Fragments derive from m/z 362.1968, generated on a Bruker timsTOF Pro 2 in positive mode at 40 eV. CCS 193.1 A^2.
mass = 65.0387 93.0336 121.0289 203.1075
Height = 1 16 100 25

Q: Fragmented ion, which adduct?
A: [M+H]+
Q: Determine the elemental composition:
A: C20H27NO5
Q: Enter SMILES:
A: O=C(O)CN(C(=O)c1cccc(OC2CCCCC2)c1)C1CCOCC1
Q: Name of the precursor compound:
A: 2-{1-[3-(cyclohexyloxy)phenyl]-N-(oxan-4-yl)formamido}acetic acid
